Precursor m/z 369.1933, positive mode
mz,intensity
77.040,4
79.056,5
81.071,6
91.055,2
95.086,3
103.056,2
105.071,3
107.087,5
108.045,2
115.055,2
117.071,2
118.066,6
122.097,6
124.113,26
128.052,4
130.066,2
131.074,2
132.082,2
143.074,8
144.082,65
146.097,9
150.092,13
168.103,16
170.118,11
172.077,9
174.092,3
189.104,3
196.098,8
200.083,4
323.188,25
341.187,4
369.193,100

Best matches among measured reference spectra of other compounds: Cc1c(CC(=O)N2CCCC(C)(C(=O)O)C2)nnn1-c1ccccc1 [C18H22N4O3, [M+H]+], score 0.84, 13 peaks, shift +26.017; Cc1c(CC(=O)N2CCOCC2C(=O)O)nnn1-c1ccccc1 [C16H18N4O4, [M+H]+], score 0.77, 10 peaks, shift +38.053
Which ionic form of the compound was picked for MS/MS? [M+H]+
Proposed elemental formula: C20H24N4O3
Annotate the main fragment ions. 323.188 C19H23N4O+, 172.077 C11H10NO+, 170.118 C9H16NO2+, 168.103 C9H14NO2+, 150.092 C9H12NO+, 146.097 C10H12N+, 144.082 C10H10N+, 124.113 C8H14N+
Best-matching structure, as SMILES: Cc1c(CC(=O)N2C(C(=O)O)CC3CCCCC32)nnn1-c1ccccc1
Instrument: Bruker timsTOF Pro 2
Which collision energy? 20/40/60 eV combined
Collision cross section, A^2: 191.4
